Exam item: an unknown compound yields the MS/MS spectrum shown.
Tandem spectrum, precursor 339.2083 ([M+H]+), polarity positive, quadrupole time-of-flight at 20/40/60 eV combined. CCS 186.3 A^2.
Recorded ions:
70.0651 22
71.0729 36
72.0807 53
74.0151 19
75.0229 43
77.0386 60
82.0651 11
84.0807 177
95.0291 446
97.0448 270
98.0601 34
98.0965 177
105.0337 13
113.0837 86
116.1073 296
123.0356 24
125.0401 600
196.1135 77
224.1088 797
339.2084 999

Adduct [M+H]+ -> M = 339.2083 - 1.0073 = 338.2010 Da
Mass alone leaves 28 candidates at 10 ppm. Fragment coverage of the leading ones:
C11H27FN8OS -0.7 ppm, 61%
C18H27FN2O3 +1.3 ppm, 100%
C21H26N2O2 +4.7 ppm, 77%
C11H24F2N8O2 +5.9 ppm, 61%
C14H23FN8O +9.3 ppm, 100%
Fragment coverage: C18H27FN2O3 equals C14H23FN8O. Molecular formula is C18H27FN2O3 (+1.3 ppm, RDBE 6).
Going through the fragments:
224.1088 C12H15FNO2+, loss of C6H13NO
125.0401 C7H6FO+, loss of C11H22N2O2
116.1073 C6H14NO+, loss of C12H14FNO2
97.0448 C6H6F+, loss of C12H22N2O3
95.0291 C6H4F+, loss of C12H24N2O3
Name: N-[2-(2,6-dimethylmorpholin-4-yl)-2-methylpropyl]-2-(4-fluorophenoxy)acetamide; Formula: C18H27FN2O3; SMILES: CC1CN(C(C)(C)CNC(=O)COc2ccc(F)cc2)CC(C)O1
